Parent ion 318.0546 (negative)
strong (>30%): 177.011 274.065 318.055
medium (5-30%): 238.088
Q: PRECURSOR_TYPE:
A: [M-H]-
Q: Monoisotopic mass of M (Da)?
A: 319.0611
Q: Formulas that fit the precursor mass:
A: C9H14ClN7O2S (+0.2 ppm), C16H14ClNO4 (+2.3 ppm), C10H15ClN5O3P (+5.6 ppm), C10H12F2N5O3P (-8.5 ppm), C11H12ClF2N5O2 (-9.0 ppm); 72 CHNOPSFCl formulas within 10 ppm
Q: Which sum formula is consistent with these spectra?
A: C16H14ClNO4
Q: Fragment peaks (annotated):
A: 274.065 C15H13ClNO2-, 238.088 C15H12NO2-, 177.011 C10H6ClO-
Q: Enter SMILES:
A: C1(C(=O)O)CCCN1C(=O)c1ccc(-c2ccccc2Cl)o1
Q: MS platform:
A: Bruker timsTOF Pro 2
Q: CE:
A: 20 eV
Q: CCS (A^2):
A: 172.3
